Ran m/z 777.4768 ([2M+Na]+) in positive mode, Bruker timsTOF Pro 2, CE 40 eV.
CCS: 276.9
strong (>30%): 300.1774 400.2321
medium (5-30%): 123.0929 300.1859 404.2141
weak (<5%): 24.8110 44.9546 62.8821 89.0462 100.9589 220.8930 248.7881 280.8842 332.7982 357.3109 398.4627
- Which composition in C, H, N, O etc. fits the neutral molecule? C19H31N5O3
- Parent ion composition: C38H62N10NaO6+
- Peak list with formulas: 400.2321 C19H31N5NaO3+; 123.0929 C7H11N2+
- What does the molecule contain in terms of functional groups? urea; carbamate; pyridine; piperidine
- Elucidated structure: CN(C)c1ncccc1CNC(=O)N1CCCC(NC(=O)OC(C)(C)C)C1
